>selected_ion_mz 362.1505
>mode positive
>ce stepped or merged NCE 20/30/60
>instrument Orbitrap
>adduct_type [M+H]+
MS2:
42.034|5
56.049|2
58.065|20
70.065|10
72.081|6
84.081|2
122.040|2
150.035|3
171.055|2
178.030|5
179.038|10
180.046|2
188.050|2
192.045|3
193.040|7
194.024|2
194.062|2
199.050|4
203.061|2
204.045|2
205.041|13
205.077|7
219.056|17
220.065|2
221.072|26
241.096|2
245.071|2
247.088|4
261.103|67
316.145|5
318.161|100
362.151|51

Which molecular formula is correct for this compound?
C18H20FN3O4
What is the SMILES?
CC1COc2c(N3CCN(C)CC3)c(F)cc3c(=O)c(C(=O)O)cn1c23
Name:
Levofloxacin
Where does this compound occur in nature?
Streptomyces hygroscopicus
